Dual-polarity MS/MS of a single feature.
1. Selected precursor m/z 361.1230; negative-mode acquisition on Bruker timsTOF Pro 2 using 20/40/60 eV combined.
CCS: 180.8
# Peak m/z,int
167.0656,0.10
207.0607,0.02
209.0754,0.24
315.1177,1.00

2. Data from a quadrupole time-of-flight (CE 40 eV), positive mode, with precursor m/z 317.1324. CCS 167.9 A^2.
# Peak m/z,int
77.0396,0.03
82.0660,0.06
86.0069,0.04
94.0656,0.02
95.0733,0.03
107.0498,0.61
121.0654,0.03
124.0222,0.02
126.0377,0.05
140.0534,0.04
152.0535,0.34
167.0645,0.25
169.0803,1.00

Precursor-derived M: 316.1248 from 361.1230 as [M+HCOO]-; 316.1251 from 317.1324 as [M+H]+.
Predicted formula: C17H20N2O2S
Which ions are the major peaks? from the [M+H]+ precursor, 169.0803 C8H13N2S+; 167.0645 C8H11N2S+; 152.0535 C8H10NS+; 107.0498 C7H7O+; 82.0660 C5H8N+
Deduced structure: O=C(CCc1ccc(O)cc1)N1CCC(c2nccs2)CC1
